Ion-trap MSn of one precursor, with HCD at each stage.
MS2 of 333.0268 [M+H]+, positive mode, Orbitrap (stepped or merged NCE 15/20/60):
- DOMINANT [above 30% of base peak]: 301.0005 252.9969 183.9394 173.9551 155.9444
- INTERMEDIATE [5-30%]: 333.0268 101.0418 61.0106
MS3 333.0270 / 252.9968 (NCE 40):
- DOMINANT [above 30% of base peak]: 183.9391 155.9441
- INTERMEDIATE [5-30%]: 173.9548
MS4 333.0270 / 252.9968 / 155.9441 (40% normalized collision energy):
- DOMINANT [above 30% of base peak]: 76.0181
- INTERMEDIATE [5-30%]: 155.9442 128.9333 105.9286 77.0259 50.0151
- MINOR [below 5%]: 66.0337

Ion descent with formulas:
C12H18BrN2O2S+, minus C2H8OS gives C10H10BrN2O+, minus C5H7NO gives C5H3BrN+
1. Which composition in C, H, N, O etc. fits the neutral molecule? C12H17BrN2O2S
2. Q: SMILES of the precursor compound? COC(CCSC)CNC(=O)c1cncc(Br)c1
